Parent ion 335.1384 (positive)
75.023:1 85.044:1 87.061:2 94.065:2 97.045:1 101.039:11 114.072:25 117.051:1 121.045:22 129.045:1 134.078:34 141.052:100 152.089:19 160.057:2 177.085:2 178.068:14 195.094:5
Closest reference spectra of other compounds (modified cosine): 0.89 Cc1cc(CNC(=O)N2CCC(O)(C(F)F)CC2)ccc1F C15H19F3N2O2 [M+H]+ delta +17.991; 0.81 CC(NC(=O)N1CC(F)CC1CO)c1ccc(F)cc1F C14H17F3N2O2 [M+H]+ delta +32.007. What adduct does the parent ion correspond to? [M+H]+. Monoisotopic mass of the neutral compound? 334.1304. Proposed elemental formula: C15H18F4N2O2. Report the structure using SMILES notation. C1CC(O)(C(F)F)CCN1C(=O)NC(C)c1ccc(F)cc1F. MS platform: Bruker timsTOF Pro 2. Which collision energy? 40 eV. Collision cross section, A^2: 172.8.
